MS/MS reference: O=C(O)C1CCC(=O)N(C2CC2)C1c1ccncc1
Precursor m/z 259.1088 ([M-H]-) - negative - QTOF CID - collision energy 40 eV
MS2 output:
78.0342; 100% / 116.0491; 2% / 130.0671; 12% / 132.0816; 100%
Collision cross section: 176.0
